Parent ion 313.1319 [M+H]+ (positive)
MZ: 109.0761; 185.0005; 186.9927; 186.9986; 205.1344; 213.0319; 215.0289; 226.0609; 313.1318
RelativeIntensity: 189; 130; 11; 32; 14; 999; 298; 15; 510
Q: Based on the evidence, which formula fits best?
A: C15H21ClN2O3
Q: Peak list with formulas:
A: 213.0319 C10H10ClO3+, 185.0005 C8H6ClO3+, 109.0761 C6H9N2+
Q: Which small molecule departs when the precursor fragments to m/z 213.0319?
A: C5H12N2
Q: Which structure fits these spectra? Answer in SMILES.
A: CCOc1c(Cl)cc(C(=O)N2CCC(CN)C2)cc1OC
Q: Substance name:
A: 1-[1-(3-chloro-4-ethoxy-5-methoxybenzoyl)pyrrolidin-3-yl]methanamine
Q: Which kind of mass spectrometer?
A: Bruker timsTOF Pro 2
Q: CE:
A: 20 eV
Q: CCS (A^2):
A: 179.0
